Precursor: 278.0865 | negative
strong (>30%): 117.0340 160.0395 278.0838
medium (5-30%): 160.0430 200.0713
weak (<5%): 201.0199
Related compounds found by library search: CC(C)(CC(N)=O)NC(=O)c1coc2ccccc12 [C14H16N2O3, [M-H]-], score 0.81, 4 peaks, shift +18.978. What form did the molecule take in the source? [M-H]-. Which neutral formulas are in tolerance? C14H17NO3S (+3.1 ppm), C12H19F2NS2 (+3.9 ppm), C11H16ClF2N3O (-4.4 ppm), C9H15F2N5OS (-9.9 ppm); 24 CHNOPSFCl formulas within 10 ppm. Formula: C14H17NO3S. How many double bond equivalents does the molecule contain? 7. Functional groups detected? amide, alcohol, thioether, benzene ring, furan. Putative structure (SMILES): CSCC(CCO)NC(=O)c1coc2ccccc12. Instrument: Bruker timsTOF Pro 2. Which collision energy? stepped 20/40/60 eV. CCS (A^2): 166.2.
